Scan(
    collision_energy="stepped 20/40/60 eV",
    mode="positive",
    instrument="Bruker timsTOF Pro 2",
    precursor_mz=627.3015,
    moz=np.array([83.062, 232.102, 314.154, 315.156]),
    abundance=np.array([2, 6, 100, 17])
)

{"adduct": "[2M+H]+", "neutral_mass": "313.1460", "formula": "C14H23N3O3S", "precursor_ion": "C28H47N6O6S2+", "fragments": "314.154 C14H24N3O3S+; 232.102 C10H18NO3S+", "rdbe": "5", "groups": "amide, sulfone, piperidine, imidazole", "smiles": "Cc1nccn1C1CCCN(C(=O)CS(=O)(=O)C(C)C)C1"}
